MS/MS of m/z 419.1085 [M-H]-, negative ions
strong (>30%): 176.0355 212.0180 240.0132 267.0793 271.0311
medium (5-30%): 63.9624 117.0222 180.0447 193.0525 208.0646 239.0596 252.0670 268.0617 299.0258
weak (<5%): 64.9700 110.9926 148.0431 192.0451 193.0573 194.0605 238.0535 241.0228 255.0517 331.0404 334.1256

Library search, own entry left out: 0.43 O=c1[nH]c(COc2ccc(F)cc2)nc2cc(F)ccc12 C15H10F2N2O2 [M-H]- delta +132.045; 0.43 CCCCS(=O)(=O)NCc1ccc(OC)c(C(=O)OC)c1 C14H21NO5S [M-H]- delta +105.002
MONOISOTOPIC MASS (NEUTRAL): 420.1155
What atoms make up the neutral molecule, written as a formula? C20H21FN2O5S
Formula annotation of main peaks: 252.0670 C15H10NO3-; 176.0355 C9H6NO3-; 117.0222 C7H3NO-; 64.9700 HO2S-; 63.9624 O2S-
Proposed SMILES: Fc1ccc(C(=O)OC)cc1NC(=O)c1cccc(S(=O)(=O)NC2CCCC2)c1
Known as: methyl 3-[3-(cyclopentylsulfamoyl)benzamido]-4-fluorobenzoate
Instrument: Bruker timsTOF Pro 2
CE: 60 eV
Collision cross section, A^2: 203.0
